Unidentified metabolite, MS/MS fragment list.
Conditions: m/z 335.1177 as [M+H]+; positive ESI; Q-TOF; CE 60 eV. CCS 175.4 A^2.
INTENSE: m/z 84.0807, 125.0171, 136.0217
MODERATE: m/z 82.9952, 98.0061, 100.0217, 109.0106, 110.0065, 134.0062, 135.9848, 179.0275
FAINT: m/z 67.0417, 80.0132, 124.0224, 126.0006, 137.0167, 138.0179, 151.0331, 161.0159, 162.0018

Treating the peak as [M+H]+ leaves a neutral of 335.1177 - 1.0073 = 334.1104 Da.
Taking C15H18N4O3S from the 77 candidates at 10 ppm (+1.4 ppm error, RDBE 9).
Reading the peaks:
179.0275 C8H7N2OS+, loss of C7H12N2O2
135.9848 C6H2NOS+, loss of C9H17N3O2
125.0171 C5H5N2S+, loss of C10H14N2O3
84.0807 C5H10N+, loss of C10H9N3O3S
82.9952 C4H3S+, loss of C11H16N4O3
Give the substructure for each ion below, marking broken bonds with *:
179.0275 *CCc1nc(-c2ccsc2)no1
82.9952 *c1ccsc1
In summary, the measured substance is O=C(CCc1nc(-c2ccsc2)no1)NC1CCCCNC1=O, of composition C15H18N4O3S.
